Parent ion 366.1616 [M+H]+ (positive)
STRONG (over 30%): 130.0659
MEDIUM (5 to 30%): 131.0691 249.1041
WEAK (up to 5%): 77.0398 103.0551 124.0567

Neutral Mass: 365.1540
Formula: C21H20FN3O2
Precursor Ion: C21H21FN3O2+
Fragments: 249.1041 C13H14FN2O2+
Rdbe: 13
Smiles: CN(Cc1cc2ccccc2[nH]1)C(=O)C1CC(=O)N(c2ccc(F)cc2)C1
Instrument: Bruker timsTOF Pro 2
Collision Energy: stepped 20/40/60 eV
Ccs: 176.0
